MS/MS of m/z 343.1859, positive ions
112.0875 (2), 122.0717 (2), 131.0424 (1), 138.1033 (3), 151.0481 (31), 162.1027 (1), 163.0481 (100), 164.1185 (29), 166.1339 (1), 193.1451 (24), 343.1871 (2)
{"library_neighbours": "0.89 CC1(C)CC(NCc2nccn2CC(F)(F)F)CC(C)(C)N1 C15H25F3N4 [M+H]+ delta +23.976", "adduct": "[M+H]+", "neutral_mass": "342.1780", "candidate_formulas": "C11H27ClN6O4 (+1.1 ppm), C15H21F3N6 (+1.9 ppm), C13H27FN2O7 (-4.7 ppm); 43 CHNOPSFCl formulas within 10 ppm", "formula": "C15H21F3N6", "fragments": "193.1451 C10H17N4+, 164.1185 C9H14N3+, 163.0481 C6H6F3N2+, 151.0481 C5H6F3N2+, 138.1033 C7H12N3+", "smiles": "CC(C)c1nc2n(n1)CC(NCc1nccn1CC(F)(F)F)CC2", "instrument": "Bruker timsTOF Pro 2", "collision_energy": "40 eV", "ccs": "178.3"}
